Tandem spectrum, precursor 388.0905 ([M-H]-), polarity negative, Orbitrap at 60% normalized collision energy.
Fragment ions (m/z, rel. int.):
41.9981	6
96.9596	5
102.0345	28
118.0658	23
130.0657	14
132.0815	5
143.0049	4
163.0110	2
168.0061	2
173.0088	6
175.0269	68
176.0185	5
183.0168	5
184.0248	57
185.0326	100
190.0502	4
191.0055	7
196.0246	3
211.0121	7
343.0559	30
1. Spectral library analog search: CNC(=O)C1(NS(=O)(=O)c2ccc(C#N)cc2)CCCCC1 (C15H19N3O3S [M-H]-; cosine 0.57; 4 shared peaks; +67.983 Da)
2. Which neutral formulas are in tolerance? C19H14F3N3O3 (-2.4 ppm), C11H16ClF4N7O2 (-3.2 ppm), C12H19F3N3O6P (+3.6 ppm); 77 CHNOPSFCl formulas within 5 ppm
3. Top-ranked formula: C19H14F3N3O3
4. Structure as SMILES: CN1C(=O)N(c2ccc(C#N)c(C(F)(F)F)c2)C(=O)C1(CO)c1ccccc1
